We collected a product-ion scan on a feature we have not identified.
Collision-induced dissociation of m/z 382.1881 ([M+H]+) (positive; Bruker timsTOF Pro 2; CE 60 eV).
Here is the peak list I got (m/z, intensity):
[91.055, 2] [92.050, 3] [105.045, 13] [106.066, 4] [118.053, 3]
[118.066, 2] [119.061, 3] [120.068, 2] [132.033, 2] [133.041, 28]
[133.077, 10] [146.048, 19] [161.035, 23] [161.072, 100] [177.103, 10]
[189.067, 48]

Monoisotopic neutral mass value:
381.1801
Write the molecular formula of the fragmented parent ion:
C20H24N5O3+
Propose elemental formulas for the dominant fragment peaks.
189.067 C10H9N2O2+, 161.072 C9H9N2O+, 161.035 C8H5N2O2+, 133.041 C7H5N2O+, 105.045 C6H5N2+
MolecularFormula:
C20H23N5O3
Determine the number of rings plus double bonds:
12
Q: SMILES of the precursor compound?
CCn1c(=O)[nH]c2ccc(C(=O)NCc3cccc(N4CCOCC4)n3)cc21
